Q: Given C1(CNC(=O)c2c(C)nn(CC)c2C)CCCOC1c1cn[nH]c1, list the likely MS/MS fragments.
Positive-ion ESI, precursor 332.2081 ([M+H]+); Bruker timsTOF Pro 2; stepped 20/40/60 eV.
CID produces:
81.045; 19 "C4H5N2+",
94.065; 8 "C6H8N+",
112.076; 12 "C6H10NO+",
121.076; 11 "C7H9N2+",
123.056; 50 "C6H7N2O+",
151.087; 100 "C8H11N2O+",
153.100; 8,
165.103; 9 "C9H13N2O+",
168.114; 9 "C8H14N3O+",
180.114; 70 "C9H14N3O+",
192.114; 7 "C10H14N3O+",
257.086; 10
Collision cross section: 183.8
